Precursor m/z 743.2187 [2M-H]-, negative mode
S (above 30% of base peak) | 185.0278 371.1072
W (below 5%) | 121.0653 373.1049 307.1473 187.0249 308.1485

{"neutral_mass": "372.1144", "formula": "C19H20N2O4S", "precursor_ion": "C38H39N4O8S2-", "groups": "methoxy; aniline nitrogen; sulfonamide; benzene ring; pyridine", "smiles": "CCc1cc(=O)c2cc(NS(=O)(=O)c3cccc(COC)c3)ccc2[nH]1", "name": "N-(2-ethyl-4-oxo-1,4-dihydroquinolin-6-yl)-3-(methoxymethyl)benzene-1-sulfonamide", "instrument": "Bruker timsTOF Pro 2", "collision_energy": "60 eV", "ccs": "256.3"}
